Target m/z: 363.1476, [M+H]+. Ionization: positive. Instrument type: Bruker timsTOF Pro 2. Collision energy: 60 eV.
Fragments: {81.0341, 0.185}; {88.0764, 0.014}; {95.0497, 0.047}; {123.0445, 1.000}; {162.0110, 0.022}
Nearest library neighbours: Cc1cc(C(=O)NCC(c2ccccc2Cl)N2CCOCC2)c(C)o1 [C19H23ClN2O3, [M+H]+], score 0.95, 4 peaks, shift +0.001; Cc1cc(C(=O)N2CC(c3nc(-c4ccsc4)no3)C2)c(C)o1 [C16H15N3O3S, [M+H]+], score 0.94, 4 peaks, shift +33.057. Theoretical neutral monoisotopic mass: 362.1397. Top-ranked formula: C19H23ClN2O3. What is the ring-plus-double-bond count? 9. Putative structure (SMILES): N1(C(CNC(=O)c2cc(C)oc2C)c2ccc(Cl)cc2)CCOCC1.
